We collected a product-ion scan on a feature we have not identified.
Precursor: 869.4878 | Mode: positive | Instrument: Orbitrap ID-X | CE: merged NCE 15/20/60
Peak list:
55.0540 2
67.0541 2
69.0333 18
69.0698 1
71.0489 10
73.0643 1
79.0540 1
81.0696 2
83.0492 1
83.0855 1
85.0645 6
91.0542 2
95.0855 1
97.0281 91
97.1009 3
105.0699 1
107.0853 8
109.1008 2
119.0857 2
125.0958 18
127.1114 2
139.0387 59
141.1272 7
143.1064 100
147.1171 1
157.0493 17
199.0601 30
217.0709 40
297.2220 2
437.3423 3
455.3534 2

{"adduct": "[M+H]+", "formula": "C45H72O16", "smiles": "CC(=O)OC1COC(OC2CCC34CC35CCC3(C)C(C6(C)CCC(C(C)(C)O)O6)C(O)CC3(C)C5CC(OC3OC(CO)C(O)C(O)C3O)C4C2(C)C)C(OC(C)=O)C1O", "name": "Isoastragaloside I", "main_genus": "Astragalus"}
